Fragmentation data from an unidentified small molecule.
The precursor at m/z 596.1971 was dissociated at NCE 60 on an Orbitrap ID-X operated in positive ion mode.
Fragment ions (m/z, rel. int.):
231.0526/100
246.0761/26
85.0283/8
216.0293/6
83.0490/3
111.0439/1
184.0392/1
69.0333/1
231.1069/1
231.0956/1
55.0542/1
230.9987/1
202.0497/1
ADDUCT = [M+H]+
FORMULA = C27H33NO14
SMILES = COc1c2ccoc2nc2c(OC)c(OC3OC(C)C(O)C(OC4OC(CO)C(O)C(O)C4O)C3OC(C)=O)ccc12
NAME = Haplosidine
MAIN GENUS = Haplophyllum
